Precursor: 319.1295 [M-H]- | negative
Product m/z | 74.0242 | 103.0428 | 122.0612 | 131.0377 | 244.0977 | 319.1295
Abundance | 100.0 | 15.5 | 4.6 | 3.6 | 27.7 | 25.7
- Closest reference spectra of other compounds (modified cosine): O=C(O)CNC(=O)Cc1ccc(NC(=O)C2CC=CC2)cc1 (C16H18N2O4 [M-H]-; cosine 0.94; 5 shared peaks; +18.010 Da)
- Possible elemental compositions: C16H20N2O5 (-1.4 ppm), C7H22F2N8S2 (-2.9 ppm), C7H19F3N8OS (+4.1 ppm); 24 CHNOPSFCl formulas within 5 ppm
- Assigned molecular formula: C16H20N2O5
- Assigned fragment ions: 244.0977 C14H14NO3-, 131.0377 C8H5NO-, 122.0612 C7H8NO-, 103.0428 C7H5N-, 74.0242 C2H4NO2-
- Identify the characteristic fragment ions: 74.0242 = glycinate
- Degree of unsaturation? 8
- Substructures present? carboxylic acid, amide, benzene ring
- Can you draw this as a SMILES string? O=C(O)CNC(=O)Cc1ccc(NC(=O)C2CCCCO2)cc1
- Instrument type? Orbitrap ID-X, MSn scans merged into one pseudo-MS2
- Energy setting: merged NCE 20/30/40/60
